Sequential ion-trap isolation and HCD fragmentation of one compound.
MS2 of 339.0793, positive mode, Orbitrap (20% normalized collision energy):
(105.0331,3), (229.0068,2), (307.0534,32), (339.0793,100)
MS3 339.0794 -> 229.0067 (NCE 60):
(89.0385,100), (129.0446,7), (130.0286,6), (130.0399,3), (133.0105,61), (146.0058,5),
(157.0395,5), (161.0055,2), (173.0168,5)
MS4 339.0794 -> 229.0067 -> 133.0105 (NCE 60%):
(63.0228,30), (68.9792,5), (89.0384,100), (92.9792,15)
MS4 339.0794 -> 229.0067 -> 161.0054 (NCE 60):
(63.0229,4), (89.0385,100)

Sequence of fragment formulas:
C18H15N2O3S+ -(C7H10O)-> C11H5N2O2S+
adduct	[M+H]+
formula	C18H14N2O3S
smiles	COC(=O)Nc1nc(-c2ccccc2)c(C(=O)c2ccccc2)s1
